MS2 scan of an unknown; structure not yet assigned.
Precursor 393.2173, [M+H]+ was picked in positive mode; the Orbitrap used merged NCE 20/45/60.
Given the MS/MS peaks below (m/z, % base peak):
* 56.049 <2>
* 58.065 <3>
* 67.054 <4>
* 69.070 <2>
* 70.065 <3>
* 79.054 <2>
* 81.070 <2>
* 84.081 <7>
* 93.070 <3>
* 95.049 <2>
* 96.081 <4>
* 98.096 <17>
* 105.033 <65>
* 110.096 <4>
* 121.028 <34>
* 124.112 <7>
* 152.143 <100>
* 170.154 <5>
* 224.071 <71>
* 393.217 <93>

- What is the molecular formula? C24H28N2O3
- Translate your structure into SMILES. O=C(Nc1ccc(C(=O)OCC2CCCN3CCCCC23)cc1)c1ccccc1
